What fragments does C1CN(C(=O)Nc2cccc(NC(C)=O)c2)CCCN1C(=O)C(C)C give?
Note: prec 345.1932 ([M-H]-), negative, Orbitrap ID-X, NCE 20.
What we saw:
[86.061,119]
[169.134,260]
[175.051,1000]
[345.193,558]
